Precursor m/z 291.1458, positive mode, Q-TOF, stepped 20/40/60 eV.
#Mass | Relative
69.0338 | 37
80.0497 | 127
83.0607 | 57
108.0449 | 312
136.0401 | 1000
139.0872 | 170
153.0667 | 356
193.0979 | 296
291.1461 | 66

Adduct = [M+H]+
Precursor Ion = C14H19N4O3+
Formula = C14H18N4O3
Groups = amide
Smiles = CC(C)(NC(=O)c1ncoc1C1CC1)c1noc(CC)n1
